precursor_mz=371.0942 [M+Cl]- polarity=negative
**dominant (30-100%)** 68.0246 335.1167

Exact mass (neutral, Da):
336.1256
Possible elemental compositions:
C16H13FN8 (+0.2 ppm), C8H23ClFN6O3P (+1.8 ppm), C15H20N4O3S (-2.4 ppm); 32 CHNOPSFCl formulas within 5 ppm
Write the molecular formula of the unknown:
C15H20N4O3S
Top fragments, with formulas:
335.1167 C15H19N4O3S-
Annotated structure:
CC(=O)c1ccc(S(=O)(=O)NC(Cn2nccn2)C(C)C)cc1
Instrument:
Orbitrap ID-X
CE:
merged NCE 15/20/60
